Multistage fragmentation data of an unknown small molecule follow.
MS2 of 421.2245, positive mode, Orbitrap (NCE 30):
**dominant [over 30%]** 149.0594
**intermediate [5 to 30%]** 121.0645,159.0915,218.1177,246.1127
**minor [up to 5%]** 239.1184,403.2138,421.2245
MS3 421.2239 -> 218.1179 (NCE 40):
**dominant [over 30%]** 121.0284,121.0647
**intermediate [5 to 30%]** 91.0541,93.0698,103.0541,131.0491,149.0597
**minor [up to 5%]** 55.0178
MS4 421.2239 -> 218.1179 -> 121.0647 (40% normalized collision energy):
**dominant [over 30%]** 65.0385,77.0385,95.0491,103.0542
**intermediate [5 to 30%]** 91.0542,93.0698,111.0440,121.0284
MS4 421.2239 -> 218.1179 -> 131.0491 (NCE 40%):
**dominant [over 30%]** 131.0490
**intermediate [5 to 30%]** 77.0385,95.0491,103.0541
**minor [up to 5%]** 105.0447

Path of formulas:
C24H29N4O3+ -(C11H13N3O)-> C13H16NO2+ -(C5H7NO)-> C8H9O+
C24H29N4O3+ -(C11H13N3O)-> C13H16NO2+ -(C4H9NO)-> C9H7O+
{"adduct": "[M+H]+", "formula": "C24H28N4O3", "smiles": "CCOc1ccccc1C(=O)N1CCCC1C(=O)NCc1nc2ccccc2n1CC"}
